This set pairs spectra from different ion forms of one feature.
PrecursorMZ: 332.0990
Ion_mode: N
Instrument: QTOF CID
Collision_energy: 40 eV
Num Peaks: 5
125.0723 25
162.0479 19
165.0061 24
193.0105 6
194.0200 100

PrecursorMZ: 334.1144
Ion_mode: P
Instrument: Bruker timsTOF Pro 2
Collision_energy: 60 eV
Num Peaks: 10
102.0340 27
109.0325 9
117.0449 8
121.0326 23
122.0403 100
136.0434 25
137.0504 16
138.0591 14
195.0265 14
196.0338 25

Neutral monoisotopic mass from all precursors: 333.1063 from 332.0990 as [M-H]-, 333.1071 from 334.1144 as [M+H]+.
Predicted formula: C15H16FN5OS
Can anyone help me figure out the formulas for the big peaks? from the [M-H]- precursor, 194.0200 C8H5FN3S-, 162.0479 C8H5FN3-, 125.0723 C6H9N2O-
Which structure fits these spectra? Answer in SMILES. C(c1nc(CSc2nnc(-c3ccccc3F)[nH]2)no1)C(C)C
